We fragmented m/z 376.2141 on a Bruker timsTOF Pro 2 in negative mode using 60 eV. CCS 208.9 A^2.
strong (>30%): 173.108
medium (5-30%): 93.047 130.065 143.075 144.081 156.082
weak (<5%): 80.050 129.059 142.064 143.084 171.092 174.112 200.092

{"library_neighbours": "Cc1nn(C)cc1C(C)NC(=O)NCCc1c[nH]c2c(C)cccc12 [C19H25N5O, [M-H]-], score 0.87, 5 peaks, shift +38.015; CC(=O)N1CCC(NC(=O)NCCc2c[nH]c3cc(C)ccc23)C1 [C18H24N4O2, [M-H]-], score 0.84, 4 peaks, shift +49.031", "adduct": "[M-H]-", "formula": "C22H27N5O", "fragments": "173.108 C11H13N2-; 171.092 C11H11N2-; 156.082 C11H10N-; 144.081 C10H10N-; 143.075 C10H9N-; 142.064 C10H8N-; 130.065 C9H8N-; 93.047 C5H5N2-", "smiles": "Cc1cccc2[nH]cc(CCNC(=O)NC3CCN(c4ccccn4)CC3)c12"}
